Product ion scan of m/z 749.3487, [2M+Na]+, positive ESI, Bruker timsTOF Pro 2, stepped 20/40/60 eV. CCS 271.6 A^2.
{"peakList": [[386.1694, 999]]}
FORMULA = C18H25N3O5
FRAGMENTS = 386.1694 C18H25N3NaO5+
